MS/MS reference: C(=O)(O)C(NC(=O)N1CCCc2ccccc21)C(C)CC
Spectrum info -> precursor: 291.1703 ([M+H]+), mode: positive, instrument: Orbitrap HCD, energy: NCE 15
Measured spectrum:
over 30%	160.076 [C10H10NO+] 245.165 [C15H21N2O+] 291.170 [C16H23N2O3+]
5 to 30%	86.096 [C5H12N+] 273.160 [C16H21N2O2+]
up to 5%	132.045 [C8H6NO+] 134.096 [C9H12N+]
